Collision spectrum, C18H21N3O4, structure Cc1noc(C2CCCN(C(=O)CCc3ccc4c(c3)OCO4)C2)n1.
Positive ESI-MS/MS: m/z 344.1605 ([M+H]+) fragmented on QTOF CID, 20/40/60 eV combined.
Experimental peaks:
(77.039, 66) (C6H5+), (79.054, 28) (C6H7+), (82.065, 55) (C5H8N+), (84.081, 80) (C5H10N+), (105.034, 37) (C7H5O+), (112.076, 34) (C6H10NO+), (125.071, 24) (C6H9N2O+), (135.045, 1000) (C8H7O2+), (139.087, 364) (C7H11N2O+), (168.114, 918) (C8H14N3O+)
(177.055, 39) (C10H9O3+), (344.161, 589) (C18H22N3O4+)
